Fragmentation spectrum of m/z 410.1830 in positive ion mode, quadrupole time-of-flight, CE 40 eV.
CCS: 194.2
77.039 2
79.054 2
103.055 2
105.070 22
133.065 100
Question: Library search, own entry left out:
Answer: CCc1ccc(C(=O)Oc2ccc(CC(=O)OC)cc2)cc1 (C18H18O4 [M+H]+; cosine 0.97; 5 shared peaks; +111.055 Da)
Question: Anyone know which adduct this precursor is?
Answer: [M+H]+
Question: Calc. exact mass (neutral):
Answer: 409.1750
Question: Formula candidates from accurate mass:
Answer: C16H32ClF3NO3P (-0.8 ppm), C13H25ClFN9O3 (+1.1 ppm), C21H23N5O4 (+1.8 ppm), C17H31NO8S (-3.2 ppm), C13H30F3N5O2S2 (-8.7 ppm); 110 CHNOPSFCl formulas within 10 ppm
Question: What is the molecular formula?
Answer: C21H23N5O4
Question: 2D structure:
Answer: Cc1cc(C)cc(C(=O)N2CCCC(c3nc(-c4cn(C)c(=O)[nH]c4=O)no3)C2)c1
